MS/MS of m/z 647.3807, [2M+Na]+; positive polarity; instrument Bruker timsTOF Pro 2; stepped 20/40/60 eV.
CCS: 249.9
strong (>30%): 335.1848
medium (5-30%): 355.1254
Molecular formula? C18H24N4O
Label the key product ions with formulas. 335.1848 C18H24N4NaO+
